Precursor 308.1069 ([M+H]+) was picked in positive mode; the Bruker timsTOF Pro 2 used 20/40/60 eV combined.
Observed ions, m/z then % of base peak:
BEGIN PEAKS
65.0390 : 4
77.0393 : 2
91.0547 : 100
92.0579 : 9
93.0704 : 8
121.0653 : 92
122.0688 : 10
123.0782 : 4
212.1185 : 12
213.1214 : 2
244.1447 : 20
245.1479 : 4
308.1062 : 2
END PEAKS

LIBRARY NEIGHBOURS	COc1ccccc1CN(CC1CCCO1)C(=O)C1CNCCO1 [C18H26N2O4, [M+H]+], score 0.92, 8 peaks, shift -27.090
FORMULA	C14H17N3O3S
DIAGNOSTIC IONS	91.0547 = benzyl/tropylium, 77.0393 = phenyl
GROUPS	sulfone; methoxy; benzene ring
SMILES	COc1ccccc1CS(=O)(=O)Cc1nc(C2CC2)n[nH]1
